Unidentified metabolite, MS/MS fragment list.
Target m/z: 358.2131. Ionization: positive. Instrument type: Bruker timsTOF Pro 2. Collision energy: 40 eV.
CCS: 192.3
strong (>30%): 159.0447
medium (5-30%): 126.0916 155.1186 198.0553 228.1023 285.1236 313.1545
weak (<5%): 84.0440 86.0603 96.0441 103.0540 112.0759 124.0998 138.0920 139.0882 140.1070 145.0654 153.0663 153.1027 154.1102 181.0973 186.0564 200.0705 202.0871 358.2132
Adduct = [M+H]+
Formula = C20H27N3O3
Smiles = CN(C)Cc1c(C(=O)N2CCC(N3CCOCC3)C2)oc2ccccc12
Name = dimethyl({2-[3-(morpholin-4-yl)pyrrolidine-1-carbonyl]-1-benzofuran-3-yl}methyl)amine
